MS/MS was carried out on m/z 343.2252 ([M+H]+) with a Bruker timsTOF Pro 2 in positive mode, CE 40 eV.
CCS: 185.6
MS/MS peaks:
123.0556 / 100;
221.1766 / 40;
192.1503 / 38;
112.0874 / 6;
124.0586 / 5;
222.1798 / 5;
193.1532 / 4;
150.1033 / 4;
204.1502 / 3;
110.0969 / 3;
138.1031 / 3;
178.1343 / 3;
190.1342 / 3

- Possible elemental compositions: C17H31ClN4O (-2.1 ppm), C18H26N6O (+3.3 ppm), C17H30N2O5 (+7.2 ppm), C12H31ClN6O3 (+9.7 ppm), C12H31FN6O2S (-9.9 ppm); 25 CHNOPSFCl formulas within 10 ppm
- Which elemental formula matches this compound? C18H26N6O
- Precursor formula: C18H27N6O+
- Which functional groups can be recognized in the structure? amide; pyrrolidine; pyrazole
- Proposed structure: Cc1[nH]nc(C(=O)N2CC(c3nc(C(C)C)n[nH]3)C(C3CC3)C2)c1C
